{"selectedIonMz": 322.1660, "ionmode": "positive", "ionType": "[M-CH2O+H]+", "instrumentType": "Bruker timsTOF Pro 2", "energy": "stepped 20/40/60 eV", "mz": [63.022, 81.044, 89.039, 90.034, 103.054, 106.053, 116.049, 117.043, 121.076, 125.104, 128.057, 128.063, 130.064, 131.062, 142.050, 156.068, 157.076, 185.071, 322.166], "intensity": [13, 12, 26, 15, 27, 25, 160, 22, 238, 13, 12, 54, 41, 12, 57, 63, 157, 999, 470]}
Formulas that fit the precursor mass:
C19H21N5O2 (-0.7 ppm), C11H25N7O4S (+1.2 ppm), C11H23ClFN9O (-1.5 ppm), C14H27FN3O4P (-8.6 ppm); 36 CHNOPSFCl formulas within 10 ppm
What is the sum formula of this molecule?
C19H21N5O2
Compound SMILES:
COC1CC(c2ncc[nH]2)N(C(=O)c2ccc(-n3ccc(C)n3)cc2)C1
